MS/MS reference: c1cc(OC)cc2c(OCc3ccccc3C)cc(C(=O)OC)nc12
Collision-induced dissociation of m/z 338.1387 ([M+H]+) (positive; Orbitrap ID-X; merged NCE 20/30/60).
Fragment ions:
# Low, <5%
103.054 [C8H7+]
# Mid, 5-30%
79.054 [C6H7+]	192.065 [C10H10NO3+]	234.076 [C12H12NO4+]	338.139 [C20H20NO4+]
# High, >30%
105.069 [C8H9+]
